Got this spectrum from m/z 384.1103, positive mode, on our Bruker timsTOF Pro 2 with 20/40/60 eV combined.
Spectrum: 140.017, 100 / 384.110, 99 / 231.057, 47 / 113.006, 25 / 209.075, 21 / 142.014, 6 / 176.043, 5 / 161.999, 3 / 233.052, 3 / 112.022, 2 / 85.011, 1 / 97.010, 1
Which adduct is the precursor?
[M+Na]+
What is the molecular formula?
C16H19N5O3S
Can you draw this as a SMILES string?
NC(=O)c1csc(CN2CCCC2c2nc(C(=O)NC3CC3)no2)c1
